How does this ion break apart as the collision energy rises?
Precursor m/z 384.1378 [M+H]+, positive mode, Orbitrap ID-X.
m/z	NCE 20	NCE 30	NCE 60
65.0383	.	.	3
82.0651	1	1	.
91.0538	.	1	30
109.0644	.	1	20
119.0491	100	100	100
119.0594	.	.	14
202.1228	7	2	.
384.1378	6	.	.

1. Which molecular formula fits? C20H21N3O3S
2. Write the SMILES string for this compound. Cc1ccc(C(=O)N2CCC(N=C3NS(=O)(=O)c4ccccc43)CC2)cc1
